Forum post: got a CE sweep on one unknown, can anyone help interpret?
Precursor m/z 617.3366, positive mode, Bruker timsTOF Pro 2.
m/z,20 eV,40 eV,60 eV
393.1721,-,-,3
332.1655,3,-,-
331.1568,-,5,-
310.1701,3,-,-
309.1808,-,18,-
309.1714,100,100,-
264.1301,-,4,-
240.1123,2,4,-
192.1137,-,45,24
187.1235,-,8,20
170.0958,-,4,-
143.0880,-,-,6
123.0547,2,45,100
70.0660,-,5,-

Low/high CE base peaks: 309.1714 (C18H21N4O+) / 123.0547 (C6H7N2O+).
ADDUCT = [2M+H]+
FRAGMENTS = 309.1714 C18H21N4O+, 192.1137 C10H14N3O+, 187.1235 C12H15N2+, 123.0547 C6H7N2O+
FORMULA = C18H20N4O
SMILES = Cc1[nH]nc(C(=O)N2CCCC2C(C#N)c2ccccc2)c1C
